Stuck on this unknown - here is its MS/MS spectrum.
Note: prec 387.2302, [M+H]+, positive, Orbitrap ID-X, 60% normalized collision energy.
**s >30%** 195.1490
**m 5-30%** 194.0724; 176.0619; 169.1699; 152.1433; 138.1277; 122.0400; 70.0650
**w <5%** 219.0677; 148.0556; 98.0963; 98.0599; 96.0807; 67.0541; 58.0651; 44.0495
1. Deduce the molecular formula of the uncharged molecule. C20H27FN6O
2. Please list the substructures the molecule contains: tertiary amine, urea, benzene ring, piperidine, pyrrolidine, aryl fluoride
3. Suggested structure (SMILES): CN1CCC(C2CCN(C(=O)NCc3nc(-c4ccc(F)cc4)n[nH]3)C2)CC1
